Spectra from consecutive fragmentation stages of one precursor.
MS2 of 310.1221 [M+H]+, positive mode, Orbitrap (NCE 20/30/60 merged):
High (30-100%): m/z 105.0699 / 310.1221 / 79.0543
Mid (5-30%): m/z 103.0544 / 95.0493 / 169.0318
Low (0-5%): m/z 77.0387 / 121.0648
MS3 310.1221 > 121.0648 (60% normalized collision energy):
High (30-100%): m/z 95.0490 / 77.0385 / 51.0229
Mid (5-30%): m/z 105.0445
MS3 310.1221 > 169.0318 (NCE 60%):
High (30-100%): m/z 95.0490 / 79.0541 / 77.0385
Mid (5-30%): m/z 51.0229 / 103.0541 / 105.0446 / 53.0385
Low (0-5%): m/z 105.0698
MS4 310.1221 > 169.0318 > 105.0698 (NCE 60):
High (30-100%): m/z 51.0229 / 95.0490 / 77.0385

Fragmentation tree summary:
C14H20N3O3S+ -(C6H11N3O)-> C8H9O2S+ -(O2S)-> C8H9+
- Elemental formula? C14H19N3O3S
- Inferred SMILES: CCc1ccccc1S(=O)(=O)Nc1nnc(C(C)(C)C)o1
